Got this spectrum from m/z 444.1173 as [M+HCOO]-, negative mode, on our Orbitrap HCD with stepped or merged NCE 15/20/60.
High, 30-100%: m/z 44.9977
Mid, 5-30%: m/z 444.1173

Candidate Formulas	C15H26FNO6S2 (+1.4 ppm), C18H17F4N3O3 (-3.8 ppm), C21H22ClN3OS (+4.7 ppm); 76 CHNOPSFCl formulas within 5 ppm
Formula	C18H17F4N3O3
Groups	amide, alcohol, primary amine, benzene ring, pyridine, pyrrolidine, trifluoromethyl
Smiles	NCc1cc(Oc2cccc(C(=O)N3CC(O)C(F)C3)c2)nc(C(F)(F)F)c1
